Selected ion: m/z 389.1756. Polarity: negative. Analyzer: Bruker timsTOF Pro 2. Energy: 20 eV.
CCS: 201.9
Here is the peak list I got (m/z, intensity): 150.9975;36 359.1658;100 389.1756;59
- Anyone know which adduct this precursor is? [M-H]-
- Which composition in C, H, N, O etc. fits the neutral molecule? C18H26N6O2S
- Peak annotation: 359.1658 C17H23N6OS-, 150.9975 C6H3N2OS-
- What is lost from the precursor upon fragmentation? CH2O (formaldehyde) to 359.1658
- SMILES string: CN(C(=O)Nc1nc2c(s1)COCC2)C1CCN(CCn2cccn2)CC1
